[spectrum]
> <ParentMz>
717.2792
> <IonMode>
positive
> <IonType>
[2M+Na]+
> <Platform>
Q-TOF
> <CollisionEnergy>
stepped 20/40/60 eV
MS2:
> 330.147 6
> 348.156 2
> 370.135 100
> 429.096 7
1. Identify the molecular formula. C15H20F3N3O3
2. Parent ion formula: C30H40F6N6NaO6+
